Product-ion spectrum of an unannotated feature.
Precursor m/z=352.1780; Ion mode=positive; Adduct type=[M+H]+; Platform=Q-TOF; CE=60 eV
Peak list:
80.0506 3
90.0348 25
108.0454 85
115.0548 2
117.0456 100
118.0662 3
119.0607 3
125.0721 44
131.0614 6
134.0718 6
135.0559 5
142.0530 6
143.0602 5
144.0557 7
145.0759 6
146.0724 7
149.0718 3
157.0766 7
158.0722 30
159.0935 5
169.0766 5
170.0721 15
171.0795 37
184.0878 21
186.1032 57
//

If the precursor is [M+H]+, then M = 352.1780 - 1.0073 = 351.1707 Da.
There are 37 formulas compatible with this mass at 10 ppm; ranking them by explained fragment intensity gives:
C16H22FN5O3 +0.2 ppm, 100%
C17H26N3O3P -1.3 ppm, 100%
C19H21N5O2 +3.4 ppm, 100%
C16H25N5O2S -6.2 ppm, 100%
C18H26ClN3O2 -1.8 ppm, 92%
Parsimony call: C19H21N5O2 (+3.4 ppm, RDBE 12) beats C16H22FN5O3, which covers the fragments equally but needs more heteroatom kinds.
Main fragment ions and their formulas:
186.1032 C11H12N3+, loss of C8H10N2O2
184.0878 C11H10N3+, loss of C8H12N2O2
158.0722 C9H8N3+, loss of C10H14N2O2
125.0721 C6H9N2O+, loss of C13H13N3O
117.0456 C7H5N2+, loss of C12H17N3O2
108.0454 C6H6NO+, loss of C13H16N4O
90.0348 C6H4N+, loss of C13H18N4O2
The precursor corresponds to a C19H21N5O2 species with structure CC(=O)NCc1cc(OC2CCN(c3ccc(C#N)c(C)n3)C2)ccn1.
